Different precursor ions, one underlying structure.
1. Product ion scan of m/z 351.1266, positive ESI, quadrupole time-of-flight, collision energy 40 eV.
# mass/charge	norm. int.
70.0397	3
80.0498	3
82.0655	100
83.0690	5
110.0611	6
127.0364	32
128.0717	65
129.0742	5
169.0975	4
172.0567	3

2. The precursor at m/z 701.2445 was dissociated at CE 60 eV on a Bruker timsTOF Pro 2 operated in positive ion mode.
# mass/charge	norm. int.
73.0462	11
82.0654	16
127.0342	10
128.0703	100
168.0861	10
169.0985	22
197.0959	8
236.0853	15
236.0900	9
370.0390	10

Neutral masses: 350.1193 from 351.1266 as [M+H]+; 350.1186 from 701.2445 as [2M+H]+.
- Which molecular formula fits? C16H16F2N4O3
- Which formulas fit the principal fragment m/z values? from the [2M+H]+ precursor, 128.0703 C6H10NO2+; 82.0654 C5H8N+
- Structure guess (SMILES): O=C(Cc1cc(F)ccc1F)NC1CC(C(=O)O)CC1n1ccnn1
